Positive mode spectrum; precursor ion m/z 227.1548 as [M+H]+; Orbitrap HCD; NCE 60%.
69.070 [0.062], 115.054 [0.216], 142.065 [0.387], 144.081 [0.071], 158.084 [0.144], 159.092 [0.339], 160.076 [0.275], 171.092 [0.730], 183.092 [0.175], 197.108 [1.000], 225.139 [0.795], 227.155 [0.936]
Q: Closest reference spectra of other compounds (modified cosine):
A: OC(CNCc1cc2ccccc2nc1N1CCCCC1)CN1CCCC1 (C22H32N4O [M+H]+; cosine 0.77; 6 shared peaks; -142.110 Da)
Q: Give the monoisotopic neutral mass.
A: 226.1470
Q: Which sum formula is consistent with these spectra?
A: C15H18N2
Q: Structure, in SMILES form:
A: Cc1cc(N2CCCCC2)nc2ccccc12
